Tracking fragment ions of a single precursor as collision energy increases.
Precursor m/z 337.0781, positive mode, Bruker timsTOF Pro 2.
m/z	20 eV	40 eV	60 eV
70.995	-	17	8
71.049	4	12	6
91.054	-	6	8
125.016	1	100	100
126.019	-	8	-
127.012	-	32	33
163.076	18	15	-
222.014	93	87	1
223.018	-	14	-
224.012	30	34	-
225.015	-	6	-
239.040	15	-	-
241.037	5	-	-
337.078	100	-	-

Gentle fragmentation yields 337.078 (C16H18ClN2O2S+) as the main ion, while stronger fragmentation makes 125.016 (C7H6Cl+) the main ion.
How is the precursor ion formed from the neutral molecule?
[M+H]+
Interpreted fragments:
239.040 C11H12ClN2S+, 222.014 C11H9ClNS+, 125.016 C7H6Cl+, 71.049 C4H7O+
Molecular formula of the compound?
C16H17ClN2O2S
What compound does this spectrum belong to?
(2R)-N-({2-[(4-chlorophenyl)methyl]-1,3-thiazol-4-yl}methyl)oxolane-2-carboxamide
Output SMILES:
O=C(NCc1csc(Cc2ccc(Cl)cc2)n1)C1CCCO1
